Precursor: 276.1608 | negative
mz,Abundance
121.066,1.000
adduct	[M-H]-
candidate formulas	C16H23NO3 (+1.0 ppm), C13H24FNO4 (-3.1 ppm), C10H24N5O2P (+4.7 ppm), C14H22F3NO (+9.8 ppm); 9 CHNOPSFCl formulas within 10 ppm
formula	C16H23NO3
fragments	121.066 C8H9O-
smiles	Cc1ccc(C)c(OCCCN2CCC(C(=O)O)C2)c1
instrument	Bruker timsTOF Pro 2
collision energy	40 eV
ccs	171.0
